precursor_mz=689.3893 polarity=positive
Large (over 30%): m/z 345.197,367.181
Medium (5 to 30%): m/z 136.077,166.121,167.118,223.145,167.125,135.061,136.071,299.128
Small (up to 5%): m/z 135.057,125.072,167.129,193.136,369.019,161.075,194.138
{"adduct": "[2M+H]+", "formula": "C20H25FN2O2", "smiles": "CC(C)n1cccc1C(=O)N(C)C1CCOC(c2ccc(F)cc2)C1", "instrument": "Bruker timsTOF Pro 2", "collision_energy": "stepped 20/40/60 eV", "ccs": "243.8"}
